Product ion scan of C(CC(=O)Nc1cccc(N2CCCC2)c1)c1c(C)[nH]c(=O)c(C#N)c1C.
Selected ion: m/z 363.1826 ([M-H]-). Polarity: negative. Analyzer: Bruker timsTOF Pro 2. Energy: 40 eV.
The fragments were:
- >30%: 159.0565 [C9H7N2O-], 160.0641 [C9H8N2O-], 161.1085 [C10H13N2-], 201.0673 [C11H9N2O2-]
- 5-30%: 147.0564 [C8H7N2O-], 199.0522 [C11H7N2O2-], 363.1833 [C21H23N4O2-]
- <5%: 345.1717 [C21H21N4O-]
